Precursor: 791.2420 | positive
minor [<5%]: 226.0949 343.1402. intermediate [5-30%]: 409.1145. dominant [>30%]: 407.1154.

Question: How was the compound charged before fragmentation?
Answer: [2M+Na]+
Question: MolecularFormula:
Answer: C19H20N4O3S
Question: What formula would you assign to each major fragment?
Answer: 226.0949 C11H13N3NaO+
Question: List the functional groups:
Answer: amide; benzene ring; thiophene; pyrimidine
Question: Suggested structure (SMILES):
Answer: CCN(Cc1nc2ccccc2c(=O)[nH]1)C(=O)CNC(=O)c1ccc(C)s1
Question: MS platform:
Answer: Bruker timsTOF Pro 2
Question: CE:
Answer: stepped 20/40/60 eV
Question: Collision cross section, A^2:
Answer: 261.2
